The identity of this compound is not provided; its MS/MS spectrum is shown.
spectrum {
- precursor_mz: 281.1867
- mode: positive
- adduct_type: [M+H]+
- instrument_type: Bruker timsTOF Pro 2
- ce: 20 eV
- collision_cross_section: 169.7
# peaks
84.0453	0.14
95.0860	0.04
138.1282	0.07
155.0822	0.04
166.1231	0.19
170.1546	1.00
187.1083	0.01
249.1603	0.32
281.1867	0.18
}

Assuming [M+H]+, what neutral mass results? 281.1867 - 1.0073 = 280.1794 Da.
Mass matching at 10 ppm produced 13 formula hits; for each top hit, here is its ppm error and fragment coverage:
C12H25FN2O4 -1.5 ppm, 56%
C15H24N2O3 +2.6 ppm, 92%
C10H25ClN6O +5.7 ppm, 73%
C12H28N2O3S -9.4 ppm, 56%
Only C15H24N2O3 explains m/z 187.1083, assigning it to C8H15N2O3+; C10H25ClN6O does not.
Formula C15H24N2O3 matches the most product ion signal (+2.6 ppm, 5 rings plus double bonds).
Peak-by-peak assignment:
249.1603 C14H21N2O2+, loss of methanol (CH4O)
170.1546 C10H20NO+, loss of C5H5NO2
166.1231 C10H16NO+, loss of C5H9NO2
155.0822 C7H11N2O2+, loss of C8H14O
138.1282 C9H16N+, loss of C6H9NO3
95.0860 C7H11+, loss of C8H14N2O3
84.0453 C4H6NO+, loss of C11H19NO2
Annotation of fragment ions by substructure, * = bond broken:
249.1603 *CCN(CC1CC=CCC1)C(=O)C1CCC(=O)N1
170.1546 *N(CCOC)CC1CC=CCC1
166.1231 *N(CCOC)CC1CC=CCC1
138.1282 *CCN(*)CC1CC=CCC1
Correct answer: COCCN(CC1CC=CCC1)C(=O)C1CCC(=O)N1 with formula C15H24N2O3
Some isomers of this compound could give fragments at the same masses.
